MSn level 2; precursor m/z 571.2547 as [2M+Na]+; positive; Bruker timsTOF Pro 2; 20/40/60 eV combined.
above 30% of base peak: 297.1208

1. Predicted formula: C15H18N2O3
